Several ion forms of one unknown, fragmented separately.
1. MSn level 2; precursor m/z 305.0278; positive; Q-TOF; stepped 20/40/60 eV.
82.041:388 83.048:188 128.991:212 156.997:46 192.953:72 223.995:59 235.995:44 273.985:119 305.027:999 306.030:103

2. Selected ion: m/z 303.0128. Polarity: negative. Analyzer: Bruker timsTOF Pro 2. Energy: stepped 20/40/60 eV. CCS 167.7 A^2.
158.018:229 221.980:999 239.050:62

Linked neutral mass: 304.0205 from 305.0278 as [M+H]+; 304.0201 from 303.0128 as [M-H]-
Q: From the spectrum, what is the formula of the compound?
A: C10H10ClFN4O2S
Q: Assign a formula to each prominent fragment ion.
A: from the [M-H]- precursor, 221.980 C7H6ClFNO2S-
Q: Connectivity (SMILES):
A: CN(Cc1nnc[nH]1)S(=O)(=O)c1cc(F)cc(Cl)c1
Q: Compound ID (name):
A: 3-chloro-5-fluoro-N-methyl-N-[(4H-1,2,4-triazol-3-yl)methyl]benzene-1-sulfonamide
